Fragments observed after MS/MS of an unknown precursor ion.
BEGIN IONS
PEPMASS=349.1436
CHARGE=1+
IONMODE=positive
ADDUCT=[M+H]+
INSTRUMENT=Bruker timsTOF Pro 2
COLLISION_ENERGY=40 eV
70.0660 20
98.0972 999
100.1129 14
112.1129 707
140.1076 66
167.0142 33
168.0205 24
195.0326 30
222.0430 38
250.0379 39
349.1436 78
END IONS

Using [M+H]+, the arithmetic 349.1436 - 1.0073 gives 348.1363 Da for M.
Accurate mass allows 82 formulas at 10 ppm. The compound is C17H21ClN4O2 (+2.9 ppm, 9 rings plus double bonds).
Here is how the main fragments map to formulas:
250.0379 C11H9ClN3O2+, loss of C6H13N
222.0430 C10H9ClN3O+, loss of C7H13NO
140.1076 C8H14NO+, loss of C9H8ClN3O
112.1129 C7H14N+, loss of C10H8ClN3O2
98.0972 C6H12N+, loss of C11H10ClN3O2
Substructure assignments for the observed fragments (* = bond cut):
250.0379 *C(=O)Cn1cc(-c2ccc(OC)cc2Cl)nn1
222.0430 *Cn1cc(-c2ccc(OC)cc2Cl)nn1
140.1076 *CC(=O)N1CCC(C)CC1
98.0972 *N1CCC(C)CC1
So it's COc1ccc(-c2cn(CC(=O)N3CCC(C)CC3)nn2)c(Cl)c1, which fits C17H21ClN4O2.
